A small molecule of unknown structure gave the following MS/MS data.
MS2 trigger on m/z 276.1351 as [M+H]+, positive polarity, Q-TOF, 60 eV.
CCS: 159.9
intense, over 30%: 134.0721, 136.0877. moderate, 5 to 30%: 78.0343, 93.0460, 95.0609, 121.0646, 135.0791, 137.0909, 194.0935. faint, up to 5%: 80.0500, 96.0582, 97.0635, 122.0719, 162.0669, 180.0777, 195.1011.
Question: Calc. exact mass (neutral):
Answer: 275.1270
Question: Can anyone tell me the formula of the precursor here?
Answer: C14H18N3O3+
Question: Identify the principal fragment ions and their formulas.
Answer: 194.0935 C9H12N3O2+, 180.0777 C8H10N3O2+, 136.0877 C7H10N3+, 134.0721 C7H8N3+, 93.0460 C5H5N2+
Question: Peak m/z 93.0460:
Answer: C5H5N2+
Question: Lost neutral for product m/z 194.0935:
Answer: C5H6O
Question: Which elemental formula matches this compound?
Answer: C14H17N3O3
Question: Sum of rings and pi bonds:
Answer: 8
Question: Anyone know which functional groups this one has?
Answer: ester, methoxy, furan
Question: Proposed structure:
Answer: COC(=O)C1CCn2c(CCc3ccco3)nnc2C1
Question: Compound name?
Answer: methyl 3-[2-(furan-2-yl)ethyl]-5H,6H,7H,8H-[1,2,4]triazolo[4,3-a]pyridine-7-carboxylate
